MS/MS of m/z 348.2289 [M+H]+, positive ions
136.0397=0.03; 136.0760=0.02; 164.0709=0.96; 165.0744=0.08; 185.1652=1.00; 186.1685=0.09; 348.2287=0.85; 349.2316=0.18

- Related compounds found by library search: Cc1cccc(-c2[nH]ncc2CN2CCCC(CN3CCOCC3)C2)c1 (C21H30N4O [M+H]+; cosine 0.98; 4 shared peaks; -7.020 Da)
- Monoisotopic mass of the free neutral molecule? 347.2209
- Which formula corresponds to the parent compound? C19H29N3O3
- PRECURSOR_FORMULA: C19H30N3O3+
- Peak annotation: 185.1652 C10H21N2O+; 164.0709 C9H10NO2+; 136.0397 C7H6NO2+
- Determine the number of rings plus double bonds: 7
- What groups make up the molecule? amide, tertiary amine, pyridine, piperazine
- What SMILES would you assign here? CCOc1cccc(CC(=O)N2CCN(C3CCOCC3)CC2C)n1
- Instrument: Bruker timsTOF Pro 2
- Which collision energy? 20 eV
- Collision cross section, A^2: 186.2
